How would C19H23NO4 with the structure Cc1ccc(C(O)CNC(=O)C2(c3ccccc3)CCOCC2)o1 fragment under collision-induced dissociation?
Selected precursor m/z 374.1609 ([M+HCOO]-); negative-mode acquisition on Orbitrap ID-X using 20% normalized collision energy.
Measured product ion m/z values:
**Intense** 44.9978	328.1555 [C19H22NO4-]
**Moderate** 246.1133 [C14H16NO3-]
**Faint** 166.0507 [C8H8NO3-]
